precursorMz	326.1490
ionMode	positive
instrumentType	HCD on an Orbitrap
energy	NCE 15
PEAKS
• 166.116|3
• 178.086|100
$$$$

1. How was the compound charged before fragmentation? [M+H]+
2. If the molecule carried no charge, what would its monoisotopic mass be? 325.1426
3. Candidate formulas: C15H23ClF3NO (-0.9 ppm), C18H19N3O3 (-2.8 ppm), C9H21FN7O3P (-3.2 ppm), C10H21ClFN7O2 (-3.7 ppm), C11H24N3O6P (+4.5 ppm); 20 CHNOPSFCl formulas within 5 ppm
4. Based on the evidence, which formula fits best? C18H19N3O3
5. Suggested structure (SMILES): COc1ccc(C(C)=Nn2c(C)cc(C)c(C#N)c2=O)c(OC)c1
6. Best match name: 1-{[(1E)-1-(2,4-dimethoxyphenyl)ethylidene]amino}-4,6-dimethyl-2-oxo-1,2-dihydropyridine-3-carbonitrile
